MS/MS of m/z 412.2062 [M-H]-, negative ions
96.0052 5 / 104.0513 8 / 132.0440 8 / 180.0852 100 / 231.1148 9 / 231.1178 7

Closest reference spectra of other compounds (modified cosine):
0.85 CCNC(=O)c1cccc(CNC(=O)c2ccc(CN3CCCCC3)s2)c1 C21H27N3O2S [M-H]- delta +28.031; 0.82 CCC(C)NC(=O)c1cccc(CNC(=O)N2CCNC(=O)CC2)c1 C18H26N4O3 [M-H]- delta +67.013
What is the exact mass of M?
413.2137
Identify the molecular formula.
C23H31N3O2S
Connectivity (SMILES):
CCC(C)NC(=O)c1cccc(CNC(=O)c2ccc(CN3CCCCC3)s2)c1
What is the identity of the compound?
N-({3-[(butan-2-yl)carbamoyl]phenyl}methyl)-5-[(piperidin-1-yl)methyl]thiophene-2-carboxamide
Instrument:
Bruker timsTOF Pro 2
CE:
60 eV
CCS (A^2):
211.0
